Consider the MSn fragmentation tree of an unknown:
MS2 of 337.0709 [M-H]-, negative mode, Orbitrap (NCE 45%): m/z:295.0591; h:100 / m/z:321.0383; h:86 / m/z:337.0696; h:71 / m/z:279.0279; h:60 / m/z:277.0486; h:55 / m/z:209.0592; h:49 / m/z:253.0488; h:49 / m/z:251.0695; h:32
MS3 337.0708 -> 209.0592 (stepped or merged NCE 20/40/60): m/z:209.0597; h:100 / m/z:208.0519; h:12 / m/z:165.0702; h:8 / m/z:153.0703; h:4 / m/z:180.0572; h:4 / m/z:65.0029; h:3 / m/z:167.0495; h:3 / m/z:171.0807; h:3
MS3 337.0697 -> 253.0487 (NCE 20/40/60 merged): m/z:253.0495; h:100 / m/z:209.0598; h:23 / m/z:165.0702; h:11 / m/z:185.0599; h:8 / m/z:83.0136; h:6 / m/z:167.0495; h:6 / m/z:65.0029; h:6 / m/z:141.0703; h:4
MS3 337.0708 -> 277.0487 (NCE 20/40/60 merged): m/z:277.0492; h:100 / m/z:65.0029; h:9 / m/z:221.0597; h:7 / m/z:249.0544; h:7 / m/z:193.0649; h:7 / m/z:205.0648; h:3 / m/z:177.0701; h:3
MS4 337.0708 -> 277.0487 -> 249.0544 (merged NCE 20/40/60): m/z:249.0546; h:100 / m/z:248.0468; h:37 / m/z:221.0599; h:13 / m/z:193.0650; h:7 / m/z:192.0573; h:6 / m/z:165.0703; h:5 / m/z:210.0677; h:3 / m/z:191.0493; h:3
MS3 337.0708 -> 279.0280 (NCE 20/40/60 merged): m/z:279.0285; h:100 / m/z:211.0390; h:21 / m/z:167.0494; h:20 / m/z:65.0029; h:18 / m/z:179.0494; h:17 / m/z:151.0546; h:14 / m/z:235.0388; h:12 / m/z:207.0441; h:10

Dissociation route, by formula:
C19H13O6- -(C5H4O4)-> C14H9O2-
C19H13O6- -(C4H4O2)-> C15H9O4-
C19H13O6- -(C2H4O2)-> C17H9O4- -(CO)-> C16H9O3-
C19H13O6- -(C3H6O)-> C16H7O5-
1. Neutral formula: C19H14O6
2. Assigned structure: CC(=O)c1c(O)c(C(C)=O)c2oc(=O)cc(-c3ccccc3)c2c1O
3. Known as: 6,8-diacetyl-5,7-dihydroxy-4-phenyl-2H-chromen-2-one
